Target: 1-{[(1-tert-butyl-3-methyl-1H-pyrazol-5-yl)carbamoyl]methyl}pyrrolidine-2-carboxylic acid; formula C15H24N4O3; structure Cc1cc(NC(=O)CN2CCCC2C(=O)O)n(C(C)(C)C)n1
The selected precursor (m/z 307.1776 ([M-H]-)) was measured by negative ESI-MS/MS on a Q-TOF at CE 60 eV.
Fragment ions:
large [above 30% of base peak]: 122.0354 [C5H4N3O-], 96.0564 [C4H6N3-] | medium [5-30%]: 179.0941 [C8H11N4O-]
CCS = 178.2
